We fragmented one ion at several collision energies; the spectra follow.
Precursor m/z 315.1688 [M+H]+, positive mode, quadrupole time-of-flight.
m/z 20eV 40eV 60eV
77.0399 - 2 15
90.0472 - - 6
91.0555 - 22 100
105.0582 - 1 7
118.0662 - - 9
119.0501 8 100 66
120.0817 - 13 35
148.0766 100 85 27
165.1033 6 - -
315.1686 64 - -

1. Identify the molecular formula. C16H21F3N2O
2. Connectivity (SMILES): CNC(=O)c1cccc(CNC2CCCC(C(F)(F)F)C2)c1
3. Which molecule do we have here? N-methyl-3-({[3-(trifluoromethyl)cyclohexyl]amino}methyl)benzamide
